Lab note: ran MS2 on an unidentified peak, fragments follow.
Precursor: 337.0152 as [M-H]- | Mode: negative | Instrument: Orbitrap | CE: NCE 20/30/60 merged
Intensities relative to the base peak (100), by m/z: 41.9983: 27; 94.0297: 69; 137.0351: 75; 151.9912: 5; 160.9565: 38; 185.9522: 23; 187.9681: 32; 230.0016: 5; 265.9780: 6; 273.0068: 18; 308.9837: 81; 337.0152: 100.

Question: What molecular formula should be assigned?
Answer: C15H12Cl2N2O3
Question: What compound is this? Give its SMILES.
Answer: O=C(NC1CCOc2c1ccc(Cl)c2Cl)c1cccc(=O)[nH]1
